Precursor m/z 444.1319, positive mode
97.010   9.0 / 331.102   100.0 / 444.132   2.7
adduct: [M+H]+
formula: C21H22FN5OS2
fragments: 331.102 C16H16FN4OS+, 97.010 C5H5S+
smiles: C1CN(c2cc(SCC(=O)NCc3cccs3)ncn2)CCN1c1ccccc1F
instrument: Orbitrap ID-X
collision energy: NCE 30
